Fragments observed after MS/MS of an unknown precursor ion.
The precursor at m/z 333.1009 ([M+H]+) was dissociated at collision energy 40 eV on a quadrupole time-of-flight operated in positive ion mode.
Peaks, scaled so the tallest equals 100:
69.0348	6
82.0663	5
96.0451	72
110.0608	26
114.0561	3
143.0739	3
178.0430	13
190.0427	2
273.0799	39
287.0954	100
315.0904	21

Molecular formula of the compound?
C17H17ClN2O3
Suggested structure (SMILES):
Cc1cc(Cl)ccc1C=Cc1nc(C)c(CCC(=O)O)c(=O)[nH]1
Q: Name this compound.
3-{2-[2-(4-chloro-2-methylphenyl)ethenyl]-4-methyl-6-oxo-1,6-dihydropyrimidin-5-yl}propanoic acid
